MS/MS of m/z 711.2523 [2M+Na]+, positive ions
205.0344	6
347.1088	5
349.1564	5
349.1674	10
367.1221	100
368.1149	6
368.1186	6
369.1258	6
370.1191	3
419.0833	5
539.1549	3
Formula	C17H20N4O2S
Instrument	Bruker timsTOF Pro 2
Collision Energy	40 eV
Ccs	245.3
